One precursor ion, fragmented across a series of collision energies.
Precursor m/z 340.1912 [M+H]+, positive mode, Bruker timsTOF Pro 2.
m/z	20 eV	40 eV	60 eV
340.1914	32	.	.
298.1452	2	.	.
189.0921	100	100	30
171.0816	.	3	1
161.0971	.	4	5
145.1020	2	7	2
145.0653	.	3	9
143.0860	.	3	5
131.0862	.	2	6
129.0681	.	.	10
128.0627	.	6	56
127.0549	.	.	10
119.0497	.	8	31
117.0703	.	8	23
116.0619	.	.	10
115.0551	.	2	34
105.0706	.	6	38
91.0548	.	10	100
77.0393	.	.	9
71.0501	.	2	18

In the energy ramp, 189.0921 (C12H13O2+) starts as the base peak and 91.0548 (C7H7+) ends as it.
1. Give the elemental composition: C21H25NO3
2. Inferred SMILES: CC(C)c1ccc(O)c(NC(=O)c2cccc(C3CCCOC3)c2)c1
3. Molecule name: N-[2-hydroxy-5-(propan-2-yl)phenyl]-3-(oxan-3-yl)benzamide
